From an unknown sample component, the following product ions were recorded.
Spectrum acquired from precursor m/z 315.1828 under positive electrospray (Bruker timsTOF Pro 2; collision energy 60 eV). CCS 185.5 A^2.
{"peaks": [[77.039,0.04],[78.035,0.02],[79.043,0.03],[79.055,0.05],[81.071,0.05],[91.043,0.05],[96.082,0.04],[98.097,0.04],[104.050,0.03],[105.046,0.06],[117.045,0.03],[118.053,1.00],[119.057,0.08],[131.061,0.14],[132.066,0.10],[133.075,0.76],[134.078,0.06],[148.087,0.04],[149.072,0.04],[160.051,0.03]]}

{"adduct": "[M+H]+", "formula": "C17H22N4O2", "name": "N-{cyclopentyl[3-(3-ethylpyridin-4-yl)-1,2,4-oxadiazol-5-yl]methyl}acetamide", "smiles": "C1CCCC1C(NC(C)=O)c1nc(-c2ccncc2CC)no1"}
